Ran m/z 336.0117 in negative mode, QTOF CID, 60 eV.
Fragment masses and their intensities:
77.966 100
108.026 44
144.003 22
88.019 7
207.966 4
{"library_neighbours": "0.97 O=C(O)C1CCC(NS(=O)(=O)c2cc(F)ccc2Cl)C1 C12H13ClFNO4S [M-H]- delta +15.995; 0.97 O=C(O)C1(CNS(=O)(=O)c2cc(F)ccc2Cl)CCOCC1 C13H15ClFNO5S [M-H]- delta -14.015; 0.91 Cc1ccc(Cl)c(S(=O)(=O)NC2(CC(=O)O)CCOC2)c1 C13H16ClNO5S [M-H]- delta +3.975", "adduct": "[M-H]-", "formula": "C12H13ClFNO5S", "fragments": "207.966 C6H4ClFNO2S-, 88.019 C6H2N-, 77.966 NO2S-", "rdbe": "6", "smiles": "O=C(O)CC1(NS(=O)(=O)c2cc(F)ccc2Cl)CCOC1", "name": "2-[3-(2-chloro-5-fluorobenzenesulfonamido)oxolan-3-yl]acetic acid"}
